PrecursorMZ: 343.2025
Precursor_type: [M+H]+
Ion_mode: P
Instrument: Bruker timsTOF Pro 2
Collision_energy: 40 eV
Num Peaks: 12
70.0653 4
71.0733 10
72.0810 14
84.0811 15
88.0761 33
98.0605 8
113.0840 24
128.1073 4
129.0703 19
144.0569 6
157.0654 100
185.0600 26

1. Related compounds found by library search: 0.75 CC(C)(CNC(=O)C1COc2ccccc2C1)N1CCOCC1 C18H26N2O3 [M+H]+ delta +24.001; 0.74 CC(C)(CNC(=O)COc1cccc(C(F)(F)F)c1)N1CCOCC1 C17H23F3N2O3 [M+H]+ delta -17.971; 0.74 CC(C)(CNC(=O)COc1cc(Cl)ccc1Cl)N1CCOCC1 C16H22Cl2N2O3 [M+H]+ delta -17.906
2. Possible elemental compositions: C18H31O4P (-2.3 ppm), C20H26N2O3 (+2.6 ppm), C16H30F3O2P (+4.9 ppm), C16H32ClFO4 (-6.1 ppm), C13H31N2O6P (+9.5 ppm); 39 CHNOPSFCl formulas within 10 ppm
3. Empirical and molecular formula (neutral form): C20H26N2O3
4. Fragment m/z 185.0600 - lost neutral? C8H18N2O
5. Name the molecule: N-[2-methyl-2-(morpholin-4-yl)propyl]-2-(naphthalen-1-yloxy)acetamide
6. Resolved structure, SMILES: CC(C)(CNC(=O)COc1cccc2ccccc12)N1CCOCC1
